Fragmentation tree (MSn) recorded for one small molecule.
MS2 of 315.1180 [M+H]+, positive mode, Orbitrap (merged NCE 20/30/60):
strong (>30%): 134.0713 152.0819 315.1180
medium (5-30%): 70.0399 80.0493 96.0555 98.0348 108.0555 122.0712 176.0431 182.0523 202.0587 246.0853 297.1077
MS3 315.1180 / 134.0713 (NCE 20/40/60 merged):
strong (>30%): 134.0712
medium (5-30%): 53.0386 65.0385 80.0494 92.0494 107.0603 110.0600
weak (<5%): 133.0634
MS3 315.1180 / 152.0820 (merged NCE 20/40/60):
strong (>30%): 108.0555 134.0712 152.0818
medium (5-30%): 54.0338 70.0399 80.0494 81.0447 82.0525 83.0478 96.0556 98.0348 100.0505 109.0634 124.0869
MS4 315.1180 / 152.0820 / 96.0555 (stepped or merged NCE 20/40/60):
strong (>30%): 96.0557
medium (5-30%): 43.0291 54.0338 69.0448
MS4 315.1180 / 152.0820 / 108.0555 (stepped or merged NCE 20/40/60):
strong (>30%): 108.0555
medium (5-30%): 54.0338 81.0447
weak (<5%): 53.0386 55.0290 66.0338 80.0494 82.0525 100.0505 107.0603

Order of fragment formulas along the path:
C12H14F3N6O+, minus C5H6F3N3O gives C7H8N3+
C12H14F3N6O+, minus C5H4F3N3 gives C7H10N3O+, minus C3H4O gives C4H6N3+
C12H14F3N6O+, minus C5H4F3N3 gives C7H10N3O+, minus C2H4O gives C5H6N3+
Give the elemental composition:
C12H13F3N6O
Structural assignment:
FC(F)(F)c1ccnc(NCC2CCC(c3ncn[nH]3)O2)n1
